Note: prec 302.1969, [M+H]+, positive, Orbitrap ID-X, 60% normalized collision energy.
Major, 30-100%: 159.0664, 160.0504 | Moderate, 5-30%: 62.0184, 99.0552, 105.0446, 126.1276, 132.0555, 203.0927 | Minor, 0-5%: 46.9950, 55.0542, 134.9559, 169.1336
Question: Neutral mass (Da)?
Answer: 301.1903
Question: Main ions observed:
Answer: 160.0504 C8H6N3O+, 159.0664 C8H7N4+, 132.0555 C7H6N3+
Question: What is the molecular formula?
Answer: C16H23N5O
Question: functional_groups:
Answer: amide, tertiary amine, aniline nitrogen, pyridine, piperidine, pyrazole
Question: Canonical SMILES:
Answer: CC1CCCN(CCNC(=O)c2c(N)nn3ccccc23)C1
